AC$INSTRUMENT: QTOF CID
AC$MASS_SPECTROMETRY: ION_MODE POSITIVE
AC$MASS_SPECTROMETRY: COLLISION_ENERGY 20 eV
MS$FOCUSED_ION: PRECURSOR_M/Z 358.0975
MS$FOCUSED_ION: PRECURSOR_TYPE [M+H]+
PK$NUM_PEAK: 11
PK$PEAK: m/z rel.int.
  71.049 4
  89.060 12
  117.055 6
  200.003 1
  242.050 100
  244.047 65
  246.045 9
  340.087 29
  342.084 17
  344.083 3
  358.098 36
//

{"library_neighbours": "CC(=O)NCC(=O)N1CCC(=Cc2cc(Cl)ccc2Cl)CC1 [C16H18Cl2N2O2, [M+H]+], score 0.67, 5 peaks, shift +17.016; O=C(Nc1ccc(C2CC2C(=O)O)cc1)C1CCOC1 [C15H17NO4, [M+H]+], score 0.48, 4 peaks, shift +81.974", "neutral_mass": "357.0898", "candidate_formulas": "C17H21Cl2NO3 (+1.0 ppm), C12H23NO7S2 (-3.8 ppm), C14H12FN9S (-5.1 ppm), C19H17FNO3P (-7.8 ppm), C12H17ClN7O2P (+9.1 ppm); 102 CHNOPSFCl formulas within 10 ppm", "formula": "C17H21Cl2NO3", "precursor_ion": "C17H22Cl2NO3+", "smiles": "CC(CO)(CO)C(=O)N1CCC(=Cc2cc(Cl)ccc2Cl)CC1"}
